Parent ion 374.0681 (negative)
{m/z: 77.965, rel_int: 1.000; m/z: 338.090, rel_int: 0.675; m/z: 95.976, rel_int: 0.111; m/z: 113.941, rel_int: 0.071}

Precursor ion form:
[M+Cl]-
Formula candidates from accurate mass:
C12H21NO8S (-0.3 ppm), C13H22FNO4S2 (+3.7 ppm), C11H11F2N9O2 (-4.9 ppm); 36 CHNOPSFCl formulas within 5 ppm
Identify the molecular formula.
C12H21NO8S
Which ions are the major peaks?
338.090 C12H20NO8S-, 95.976 H2NO3S-, 77.965 NO2S-
Which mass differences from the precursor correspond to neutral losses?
ClH (hydrogen chloride) to 338.090
What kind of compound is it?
Organoheterocyclic compounds / Dioxolopyrans
Functional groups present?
sulfonamide
Q: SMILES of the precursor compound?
CC1(C)OC2COC3(COS(N)(=O)=O)OC(C)(C)OC3C2O1
What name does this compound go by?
topiramate
Instrument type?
Orbitrap ID-X, MSn scans merged into one pseudo-MS2
Which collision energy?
stepped or merged NCE 15/20/40/60
